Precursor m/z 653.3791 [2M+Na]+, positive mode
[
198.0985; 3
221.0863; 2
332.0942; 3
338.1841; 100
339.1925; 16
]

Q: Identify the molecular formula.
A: C18H25N3O2
Q: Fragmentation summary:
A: 338.1841 C18H25N3NaO2+
Q: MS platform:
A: Bruker timsTOF Pro 2
Q: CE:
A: 60 eV
Q: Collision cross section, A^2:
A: 240.0
